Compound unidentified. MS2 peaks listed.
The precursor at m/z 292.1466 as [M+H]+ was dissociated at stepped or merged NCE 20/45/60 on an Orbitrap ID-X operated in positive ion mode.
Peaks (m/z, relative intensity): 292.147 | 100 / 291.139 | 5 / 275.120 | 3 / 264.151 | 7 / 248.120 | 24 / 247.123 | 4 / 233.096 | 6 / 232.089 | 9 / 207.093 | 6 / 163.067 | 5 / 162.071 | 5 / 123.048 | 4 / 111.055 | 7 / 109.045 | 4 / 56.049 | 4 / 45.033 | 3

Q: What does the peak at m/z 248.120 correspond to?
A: C13H15FN3O+
Q: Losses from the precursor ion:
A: CO (carbon monoxide) to 264.151
Q: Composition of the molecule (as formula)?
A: C15H18FN3O2
Q: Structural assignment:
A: CC1CC(=O)NN=C1c1ccc(N2CCOCC2)c(F)c1
